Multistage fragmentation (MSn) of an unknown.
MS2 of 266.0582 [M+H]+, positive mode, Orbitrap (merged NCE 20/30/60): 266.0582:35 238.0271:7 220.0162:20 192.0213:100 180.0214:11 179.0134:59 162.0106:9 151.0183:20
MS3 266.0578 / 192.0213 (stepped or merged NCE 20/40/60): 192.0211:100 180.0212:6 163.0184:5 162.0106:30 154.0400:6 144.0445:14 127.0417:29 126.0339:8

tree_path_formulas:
C13H13ClNO3+, minus C3H6O2 gives C10H7ClNO+
Provide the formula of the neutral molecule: C13H12ClNO3
Translate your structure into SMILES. CCOC(=O)COc1ccc(Cl)c2cccnc12
